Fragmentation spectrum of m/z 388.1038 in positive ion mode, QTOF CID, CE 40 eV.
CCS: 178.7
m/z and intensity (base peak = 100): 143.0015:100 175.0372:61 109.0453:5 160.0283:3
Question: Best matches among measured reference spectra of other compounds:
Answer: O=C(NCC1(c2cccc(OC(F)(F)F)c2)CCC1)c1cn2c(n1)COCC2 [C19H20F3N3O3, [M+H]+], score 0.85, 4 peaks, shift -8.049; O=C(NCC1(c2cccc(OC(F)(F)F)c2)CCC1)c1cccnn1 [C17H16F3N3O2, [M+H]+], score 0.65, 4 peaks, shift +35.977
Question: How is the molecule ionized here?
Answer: [M+H]+
Question: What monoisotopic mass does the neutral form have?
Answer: 387.0961
Question: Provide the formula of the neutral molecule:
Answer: C17H17ClF3N3O2
Question: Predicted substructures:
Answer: amide; benzene ring; pyrazole; trifluoromethyl; aryl chloride
Question: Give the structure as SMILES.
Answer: Cn1cc(Cl)c(C(=O)NCC2(c3cccc(OC(F)(F)F)c3)CCC2)n1
Question: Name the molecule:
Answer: 4-chloro-1-methyl-N-({1-[3-(trifluoromethoxy)phenyl]cyclobutyl}methyl)-1H-pyrazole-3-carboxamide
